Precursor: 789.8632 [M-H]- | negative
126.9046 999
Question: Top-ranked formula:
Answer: C18H24I3N3O8
Question: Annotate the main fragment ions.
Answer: 126.9046 I-
Question: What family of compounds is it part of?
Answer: Benzoic acids and derivatives
Question: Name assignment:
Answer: iopromide
Question: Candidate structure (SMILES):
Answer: COCC(=O)Nc1c(I)c(C(=O)NCC(O)CO)c(I)c(C(=O)N(C)CC(O)CO)c1I
Question: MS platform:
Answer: Orbitrap ID-X, MSn scans merged into one pseudo-MS2
Question: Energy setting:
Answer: stepped or merged NCE 15/20/40/60
